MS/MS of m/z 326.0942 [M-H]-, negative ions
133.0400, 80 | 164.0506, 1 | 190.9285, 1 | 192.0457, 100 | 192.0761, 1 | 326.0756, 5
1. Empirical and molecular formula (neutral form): C17H14FN3O3
2. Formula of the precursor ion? C17H13FN3O3-
3. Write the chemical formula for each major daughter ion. 133.0400 C7H5N2O-
4. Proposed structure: O=C(CCC(=O)Nc1noc2ccccc12)Nc1ccc(F)cc1
5. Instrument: Orbitrap ID-X
6. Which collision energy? 20% (normalized)
